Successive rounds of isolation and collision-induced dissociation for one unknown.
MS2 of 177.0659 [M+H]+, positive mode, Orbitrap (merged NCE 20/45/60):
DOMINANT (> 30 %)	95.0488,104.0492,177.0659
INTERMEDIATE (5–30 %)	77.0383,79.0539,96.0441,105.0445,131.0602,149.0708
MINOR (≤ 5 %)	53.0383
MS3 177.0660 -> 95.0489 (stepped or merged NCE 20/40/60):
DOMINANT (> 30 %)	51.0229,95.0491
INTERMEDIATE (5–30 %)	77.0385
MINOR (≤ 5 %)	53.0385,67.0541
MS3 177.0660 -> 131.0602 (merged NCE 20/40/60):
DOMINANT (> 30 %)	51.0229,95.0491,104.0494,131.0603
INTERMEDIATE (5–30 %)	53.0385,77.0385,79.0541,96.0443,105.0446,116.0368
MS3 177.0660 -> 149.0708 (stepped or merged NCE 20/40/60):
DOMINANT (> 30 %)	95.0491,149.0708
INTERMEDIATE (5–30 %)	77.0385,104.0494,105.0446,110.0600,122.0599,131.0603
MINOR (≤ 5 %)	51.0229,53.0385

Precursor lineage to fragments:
C9H9N2O2+ -(CH2O2)-> C8H7N2+
C9H9N2O2+ -(CO)-> C8H9N2O+
FORMULA: C9H8N2O2
NAME: 7-methylimidazo[1,2-a]pyridine-2-carboxylic acid
SMILES: Cc1ccn2cc(C(=O)O)nc2c1
